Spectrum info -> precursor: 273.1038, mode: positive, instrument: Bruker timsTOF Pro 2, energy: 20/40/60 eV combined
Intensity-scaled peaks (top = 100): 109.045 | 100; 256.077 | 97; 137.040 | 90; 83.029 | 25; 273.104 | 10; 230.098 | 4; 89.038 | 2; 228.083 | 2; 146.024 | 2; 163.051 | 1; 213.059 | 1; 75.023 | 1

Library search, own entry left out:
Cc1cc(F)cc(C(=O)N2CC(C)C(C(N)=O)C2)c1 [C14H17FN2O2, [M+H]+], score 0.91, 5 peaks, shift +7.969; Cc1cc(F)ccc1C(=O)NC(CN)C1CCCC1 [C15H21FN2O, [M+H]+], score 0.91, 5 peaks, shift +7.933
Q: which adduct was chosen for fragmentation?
[M+H]+
Neutral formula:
C15H13FN2O2
Main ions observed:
256.077 C15H11FNO2+; 137.040 C8H6FO+; 109.045 C7H6F+
Diagnostic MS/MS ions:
109.045 = fluorobenzyl
Unsaturation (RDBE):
10
Which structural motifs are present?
amide; benzene ring; aryl fluoride
Canonical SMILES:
Cc1c(F)cccc1C(=O)Nc1cccc(C(N)=O)c1
